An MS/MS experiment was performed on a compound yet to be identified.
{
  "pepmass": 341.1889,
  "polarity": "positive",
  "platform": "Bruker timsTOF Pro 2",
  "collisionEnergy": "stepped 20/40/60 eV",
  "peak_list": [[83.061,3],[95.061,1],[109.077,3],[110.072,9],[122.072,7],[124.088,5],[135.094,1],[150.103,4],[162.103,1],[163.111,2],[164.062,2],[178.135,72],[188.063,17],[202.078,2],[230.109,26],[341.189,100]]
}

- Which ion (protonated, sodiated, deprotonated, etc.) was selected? [M+H]+
- Elemental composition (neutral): C18H21FN6
- Output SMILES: Fc1cccc2ncnc(NC3CCCN(c4cc(C)nn4C)C3)c12
